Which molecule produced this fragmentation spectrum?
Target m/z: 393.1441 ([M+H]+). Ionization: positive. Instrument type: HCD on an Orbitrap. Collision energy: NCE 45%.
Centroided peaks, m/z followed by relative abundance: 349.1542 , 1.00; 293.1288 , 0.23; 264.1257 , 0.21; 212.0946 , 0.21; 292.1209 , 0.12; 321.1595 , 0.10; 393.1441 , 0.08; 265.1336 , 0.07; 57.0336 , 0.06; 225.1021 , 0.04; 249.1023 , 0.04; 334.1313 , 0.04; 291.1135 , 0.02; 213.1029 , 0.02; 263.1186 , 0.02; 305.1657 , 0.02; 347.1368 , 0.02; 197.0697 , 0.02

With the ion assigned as [M+H]+, the free molecule has mass 393.1441 - 1.0073 = 392.1368.
Entry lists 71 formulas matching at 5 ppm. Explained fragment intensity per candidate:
C12H18F2N8O5 0.0 ppm, 99%
C22H20N2O5 -1.0 ppm, 98%
C16H21N6O4P +1.6 ppm, 99%
Tie-break: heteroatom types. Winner C22H20N2O5 (-1.0 ppm, RDBE 14); runner-up C12H18F2N8O5 needs more element kinds.
Can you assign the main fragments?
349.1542 C21H21N2O3+, loss of carbon dioxide (CO2)
321.1595 C20H21N2O2+, loss of C2O3
293.1288 C18H17N2O2+, loss of C4H4O3
292.1209 C18H16N2O2+, loss of C4H5O3
264.1257 C17H16N2O+, loss of C5H5O4
Interpreted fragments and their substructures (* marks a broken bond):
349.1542 *Cc1c(C(*)(O)CC)cc2n(c1=O)Cc1c-2nc2ccc(O)cc2c1CC
293.1288 *Cc1c(*)cc2n(c1=O)Cc1c-2nc2ccc(O)cc2c1CC
292.1209 *Cc1c(*)cc2n(c1=O)Cc1c-2nc2ccc(O)cc2c1CC
Assign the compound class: Alkaloids and derivatives / Camptothecins
Identity: 7-Ethyl-10-hydroxycamptothecin, C22H20N2O5, structure CCc1c2c(nc3ccc(O)cc13)-c1cc3c(c(=O)n1C2)COC(=O)C3(O)CC.
